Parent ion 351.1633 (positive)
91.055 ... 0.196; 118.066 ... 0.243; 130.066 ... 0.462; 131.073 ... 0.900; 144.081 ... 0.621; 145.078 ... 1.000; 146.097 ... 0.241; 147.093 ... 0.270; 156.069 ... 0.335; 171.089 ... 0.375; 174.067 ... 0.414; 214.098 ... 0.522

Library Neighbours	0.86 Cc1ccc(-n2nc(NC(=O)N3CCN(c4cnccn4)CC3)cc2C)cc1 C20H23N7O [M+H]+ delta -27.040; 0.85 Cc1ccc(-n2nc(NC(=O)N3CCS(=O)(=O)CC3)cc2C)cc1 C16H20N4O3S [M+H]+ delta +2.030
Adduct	[M+H]+
Formula	C17H20F2N4O2
Precursor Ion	C17H21F2N4O2+
Smiles	Cc1ccc(-n2nc(NC(=O)N3CCOCC(F)(F)C3)cc2C)cc1
Instrument	Bruker timsTOF Pro 2
Collision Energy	60 eV
Ccs	184.1
